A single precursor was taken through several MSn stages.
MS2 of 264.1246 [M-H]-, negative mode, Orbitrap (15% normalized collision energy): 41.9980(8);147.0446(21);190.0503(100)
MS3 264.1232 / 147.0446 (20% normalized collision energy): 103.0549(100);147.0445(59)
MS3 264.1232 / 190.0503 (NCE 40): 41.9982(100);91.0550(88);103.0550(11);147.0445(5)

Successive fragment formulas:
C14H18NO4-, minus C5H11NO2 gives C9H7O2-
C14H18NO4-, minus C4H10O gives C10H8NO3-
FORMULA	C14H19NO4
SMILES	CC(C)(C)OC(=O)NC(Cc1ccccc1)C(=O)O
